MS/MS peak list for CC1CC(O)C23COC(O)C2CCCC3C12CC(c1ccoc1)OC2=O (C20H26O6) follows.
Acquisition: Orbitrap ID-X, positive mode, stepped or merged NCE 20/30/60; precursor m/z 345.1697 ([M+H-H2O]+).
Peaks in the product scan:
        M/Z abundance %  Annotation
     67.054          28       C5H7+
     79.054          24       C6H7+
     95.049          24      C6H7O+
    105.070          30       C8H9+
    253.158          38    C18H21O+
    299.165          28   C19H23O3+
    327.159          37   C20H23O4+
    345.170         100   C20H25O5+
